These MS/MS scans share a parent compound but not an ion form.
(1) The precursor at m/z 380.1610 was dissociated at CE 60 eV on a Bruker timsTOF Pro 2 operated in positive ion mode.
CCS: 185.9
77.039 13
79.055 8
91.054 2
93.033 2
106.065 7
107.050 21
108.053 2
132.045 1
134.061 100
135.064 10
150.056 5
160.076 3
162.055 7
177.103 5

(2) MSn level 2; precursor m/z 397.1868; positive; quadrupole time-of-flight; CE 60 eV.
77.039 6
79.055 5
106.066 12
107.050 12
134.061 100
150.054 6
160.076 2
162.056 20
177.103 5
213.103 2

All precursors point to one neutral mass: 379.1537 from 380.1610 as [M+H]+, 379.1530 from 397.1868 as [M+NH4]+.
Formula: C21H21N3O4
Fragments: from the [M+NH4]+ precursor, 162.056 C9H8NO2+; 134.061 C8H8NO+; 107.050 C7H7O+; 106.066 C7H8N+; 77.039 C6H5+
Smiles: O=C(CCN1C(=O)COc2ccccc21)Nc1cccc(N2CCCC2=O)c1
